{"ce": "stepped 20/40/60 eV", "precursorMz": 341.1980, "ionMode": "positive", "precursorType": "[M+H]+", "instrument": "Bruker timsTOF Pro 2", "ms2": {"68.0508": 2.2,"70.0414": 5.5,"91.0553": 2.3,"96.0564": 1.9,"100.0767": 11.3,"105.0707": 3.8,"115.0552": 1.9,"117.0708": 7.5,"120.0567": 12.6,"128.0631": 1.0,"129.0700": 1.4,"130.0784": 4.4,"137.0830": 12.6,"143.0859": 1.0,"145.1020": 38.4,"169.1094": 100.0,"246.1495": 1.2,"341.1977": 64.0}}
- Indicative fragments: 91.0553 = benzyl/tropylium
- MolecularFormula: C19H24N4O2
- How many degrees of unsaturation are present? 10
- SMILES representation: COC1CC(c2ncn[nH]2)N(C(=O)Cc2ccc3c(c2)CCCC3)C1
